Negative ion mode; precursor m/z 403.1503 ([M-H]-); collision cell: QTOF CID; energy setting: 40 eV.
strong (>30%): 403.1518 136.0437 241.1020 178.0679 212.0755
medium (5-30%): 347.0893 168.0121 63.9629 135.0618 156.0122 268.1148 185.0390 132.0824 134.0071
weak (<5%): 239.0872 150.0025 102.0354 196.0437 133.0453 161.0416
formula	C21H25FN2O3S
smiles	C(NC(=O)C1CC1c1ccc(F)cc1)c1ccccc1S(=O)(=O)NC(C)(C)C
